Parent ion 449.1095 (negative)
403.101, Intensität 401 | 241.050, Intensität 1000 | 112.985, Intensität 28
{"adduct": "[M+HCOO]-", "neutral_mass": "404.1107", "formula": "C20H20O9", "fragments": "241.050 C14H9O4-", "class": "2-arylbenzofuran flavonoids", "np_class": "Shikimates and Phenylpropanoids / Isoflavonoids", "smiles": "OCC1OC(Oc2cc(O)cc(-c3cc4ccc(O)cc4o3)c2)C(O)C(O)C1O", "name": "MMGP", "main_genus": "Morus", "instrument": "Orbitrap ID-X", "collision_energy": "15% (normalized)"}
